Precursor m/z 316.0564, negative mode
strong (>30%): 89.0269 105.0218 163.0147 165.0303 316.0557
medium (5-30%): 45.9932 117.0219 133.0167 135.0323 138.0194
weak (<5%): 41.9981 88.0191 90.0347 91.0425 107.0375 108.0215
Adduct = [M-H]-
Formula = C14H11N3O6
Fragments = 165.0303 C7H5N2O3-; 163.0147 C7H3N2O3-; 138.0194 C6H4NO3-; 135.0323 C7H5NO2-; 133.0167 C7H3NO2-; 117.0219 C7H3NO-; 105.0218 C6H3NO-; 89.0269 C6H3N-
Smiles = O=C(NN=Cc1ccc(O)c([N+](=O)[O-])c1)c1cc(O)cc(O)c1
Name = Neuraminidase-IN-1
Instrument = Orbitrap ID-X, MSn scans merged into one pseudo-MS2
Collision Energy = NCE 20/30/40/60 merged
